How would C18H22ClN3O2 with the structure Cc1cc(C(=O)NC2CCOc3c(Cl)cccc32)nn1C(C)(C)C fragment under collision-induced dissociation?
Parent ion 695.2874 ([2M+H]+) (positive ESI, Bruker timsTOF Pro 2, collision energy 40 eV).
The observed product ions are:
**S (>30%)** 126.067 [C5H8N3O+], 167.026 [C9H8ClO+], 182.129 [C9H16N3O+]
**M (5-30%)** 109.040 [C5H5N2O+], 292.085 [C14H15ClN3O2+], 348.148 [C18H23ClN3O2+]
